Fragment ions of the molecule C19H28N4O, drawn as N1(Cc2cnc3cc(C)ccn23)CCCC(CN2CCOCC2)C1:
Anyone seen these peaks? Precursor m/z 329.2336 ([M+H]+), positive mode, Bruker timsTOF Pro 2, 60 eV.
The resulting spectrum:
MAJOR, over 30%: 133.076 [C8H9N2+], 145.076 [C9H9N2+] | MODERATE, 5 to 30%: 92.050 [C6H6N+], 100.075 [C5H10NO+] | MINOR, up to 5%: 91.055 [C7H7+], 144.068 [C9H8N2+]
